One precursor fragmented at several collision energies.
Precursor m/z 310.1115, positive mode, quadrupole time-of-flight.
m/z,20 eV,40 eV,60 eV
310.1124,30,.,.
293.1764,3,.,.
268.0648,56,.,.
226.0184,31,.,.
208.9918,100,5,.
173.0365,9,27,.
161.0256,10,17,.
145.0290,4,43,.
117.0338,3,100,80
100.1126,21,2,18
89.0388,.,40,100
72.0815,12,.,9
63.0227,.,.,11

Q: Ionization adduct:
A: [M+H]+
Q: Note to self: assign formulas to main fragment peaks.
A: 268.0648 C12H14NO4S+, 226.0184 C9H8NO4S+, 208.9918 C9H5O4S+, 145.0290 C9H5O2+, 117.0338 C8H5O+, 100.1126 C6H14N+, 72.0815 C4H10N+
Q: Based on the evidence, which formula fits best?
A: C15H19NO4S
Q: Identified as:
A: 2-oxo-N,N-dipropyl-2H-chromene-6-sulfonamide
Q: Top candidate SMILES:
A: CCCN(CCC)S(=O)(=O)c1ccc2oc(=O)ccc2c1
